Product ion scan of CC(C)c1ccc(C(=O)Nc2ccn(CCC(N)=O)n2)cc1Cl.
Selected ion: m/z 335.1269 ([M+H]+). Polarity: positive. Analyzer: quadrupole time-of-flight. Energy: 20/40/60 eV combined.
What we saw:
181.042|0.90
246.080|0.54
264.090|1.00
318.101|0.88
335.127|0.42
